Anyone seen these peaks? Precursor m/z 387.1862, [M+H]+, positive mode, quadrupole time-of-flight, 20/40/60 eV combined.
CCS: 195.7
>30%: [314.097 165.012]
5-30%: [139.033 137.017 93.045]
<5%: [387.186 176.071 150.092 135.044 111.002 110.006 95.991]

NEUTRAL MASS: 386.1776
CANDIDATE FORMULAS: C13H26N10S2 (+1.5 ppm), C20H26N4O2S (+3.3 ppm), C10H24F2N10O2S (+4.3 ppm), C15H27ClN8S (+5.5 ppm); 89 CHNOPSFCl formulas within 10 ppm
FORMULA: C20H26N4O2S
SMILES: CCN(CC)C(CNC(=O)c1sc2nccn2c1C)c1cccc(OC)c1
NAME: N-[2-(diethylamino)-2-(3-methoxyphenyl)ethyl]-3-methylimidazo[2,1-b][1,3]thiazole-2-carboxamide
